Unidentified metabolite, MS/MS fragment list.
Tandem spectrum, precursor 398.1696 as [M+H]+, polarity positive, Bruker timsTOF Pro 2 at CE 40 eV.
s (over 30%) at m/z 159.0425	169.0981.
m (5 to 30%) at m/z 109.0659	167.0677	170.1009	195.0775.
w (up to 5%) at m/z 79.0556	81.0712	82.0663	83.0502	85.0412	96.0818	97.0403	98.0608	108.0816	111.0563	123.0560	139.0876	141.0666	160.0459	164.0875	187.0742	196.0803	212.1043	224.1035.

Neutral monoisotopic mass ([M+H]+): 398.1696 - 1.0073 = 397.1623 Da
Taking C19H22F3N3O3 from the 110 candidates at 10 ppm (+2.5 ppm error, RDBE 9).
Key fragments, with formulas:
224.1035 C10H14N3O3+, loss of C9H9F3
195.0775 C9H11N2O3+, loss of C10H12F3N
159.0425 C8H6F3+, loss of C11H17N3O3
83.0502 C5H7O+, loss of C14H16F3N3O2
Fragment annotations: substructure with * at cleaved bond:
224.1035 *CNC(=O)Nc1cc(C2CCOCC2)on1
195.0775 *C(=O)Nc1cc(C2CCOCC2)on1
159.0425 *C(*)c1ccc(C(F)(F)F)cc1
83.0502 *C1CCOCC1
The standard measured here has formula C19H22F3N3O3 and structure CC(CNC(=O)Nc1cc(C2CCOCC2)on1)c1ccc(C(F)(F)F)cc1.
